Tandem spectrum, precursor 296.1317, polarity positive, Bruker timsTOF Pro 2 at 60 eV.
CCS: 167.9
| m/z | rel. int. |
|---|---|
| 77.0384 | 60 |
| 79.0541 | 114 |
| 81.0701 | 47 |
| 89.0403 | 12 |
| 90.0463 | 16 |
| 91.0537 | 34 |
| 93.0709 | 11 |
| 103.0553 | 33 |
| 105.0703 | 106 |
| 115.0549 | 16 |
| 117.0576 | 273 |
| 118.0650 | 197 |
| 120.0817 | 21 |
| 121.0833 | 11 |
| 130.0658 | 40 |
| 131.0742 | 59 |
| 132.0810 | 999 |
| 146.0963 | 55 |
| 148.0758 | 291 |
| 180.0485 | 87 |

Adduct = [M+H]+
Candidate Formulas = C15H21NO3S (+0.7 ppm), C12H19F2NO5 (+4.4 ppm), C12H20ClF2N3O (-6.3 ppm), C7H17F4N5O3 (-7.9 ppm); 23 CHNOPSFCl formulas within 10 ppm
Formula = C15H21NO3S
Precursor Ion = C15H22NO3S+
Fragments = 180.0485 C9H10NOS+, 132.0810 C9H10N+, 131.0742 C9H9N+, 118.0650 C8H8N+, 117.0576 C8H7N+, 105.0703 C8H9+, 79.0541 C6H7+, 77.0384 C6H5+
Diagnostic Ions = 91.0537 = benzyl/tropylium; 77.0384 = phenyl
Name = 7-methyl-1-[2-(oxolan-2-yl)ethanesulfonyl]-2,3-dihydro-1H-indole
Smiles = Cc1cccc2c1N(S(=O)(=O)CCC1CCCO1)CC2
